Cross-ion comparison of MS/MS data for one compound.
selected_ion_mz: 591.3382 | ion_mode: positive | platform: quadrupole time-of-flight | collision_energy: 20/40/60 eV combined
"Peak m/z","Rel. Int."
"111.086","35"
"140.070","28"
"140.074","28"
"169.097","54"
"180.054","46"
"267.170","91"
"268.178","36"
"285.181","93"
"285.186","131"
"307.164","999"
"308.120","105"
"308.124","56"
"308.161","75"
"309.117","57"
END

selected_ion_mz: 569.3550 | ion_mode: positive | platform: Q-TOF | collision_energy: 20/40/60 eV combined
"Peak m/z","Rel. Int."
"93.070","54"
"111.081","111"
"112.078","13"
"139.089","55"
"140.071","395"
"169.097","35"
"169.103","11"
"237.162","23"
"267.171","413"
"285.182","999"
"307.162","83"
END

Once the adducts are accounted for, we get 284.1745 from 591.3382 as [2M+Na]+; 284.1739 from 569.3550 as [2M+H]+.
Question: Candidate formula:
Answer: C14H24N2O4
Question: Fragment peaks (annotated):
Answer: from the [2M+H]+ precursor, 285.182 C14H25N2O4+; 267.171 C14H23N2O3+; 140.071 C7H10NO2+; 139.089 C7H11N2O+; 111.081 C7H11O+
Question: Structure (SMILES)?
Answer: CC(C)CC(CNC(=O)C1CCN(C)C(=O)C1)C(=O)O
